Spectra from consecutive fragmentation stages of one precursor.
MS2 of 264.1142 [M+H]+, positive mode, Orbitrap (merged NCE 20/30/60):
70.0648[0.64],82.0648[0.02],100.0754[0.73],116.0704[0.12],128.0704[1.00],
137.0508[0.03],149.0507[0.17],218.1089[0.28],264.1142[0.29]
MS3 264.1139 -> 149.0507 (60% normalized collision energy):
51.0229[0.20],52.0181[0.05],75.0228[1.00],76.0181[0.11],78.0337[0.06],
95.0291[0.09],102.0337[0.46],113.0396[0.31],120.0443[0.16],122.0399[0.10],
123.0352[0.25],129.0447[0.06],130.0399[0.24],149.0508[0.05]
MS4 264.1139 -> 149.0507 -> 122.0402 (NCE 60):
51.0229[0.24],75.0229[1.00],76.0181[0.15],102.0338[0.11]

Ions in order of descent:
C13H15FN3O2+ -(C5H9NO2)-> C8H6FN2+ -(CHN)-> C7H5FN+
- Which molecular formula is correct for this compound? C13H14FN3O2
- Structural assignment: O=C(O)C1CCCN1Cc1nc2c(F)cccc2[nH]1
- Name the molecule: (2R)-1-[(4-fluoro-1H-1,3-benzodiazol-2-yl)methyl]pyrrolidine-2-carboxylic acid
